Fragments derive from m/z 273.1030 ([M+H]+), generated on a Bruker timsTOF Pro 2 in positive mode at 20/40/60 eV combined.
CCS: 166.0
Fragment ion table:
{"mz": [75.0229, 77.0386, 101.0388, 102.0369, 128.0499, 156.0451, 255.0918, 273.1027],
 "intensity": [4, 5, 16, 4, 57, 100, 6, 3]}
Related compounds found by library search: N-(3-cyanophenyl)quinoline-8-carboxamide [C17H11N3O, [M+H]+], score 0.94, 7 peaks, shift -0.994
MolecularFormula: C18H12N2O
Identify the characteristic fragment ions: 77.0386 = phenyl
Best-matching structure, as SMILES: C#Cc1cccc(NC(=O)c2cccc3cccnc23)c1
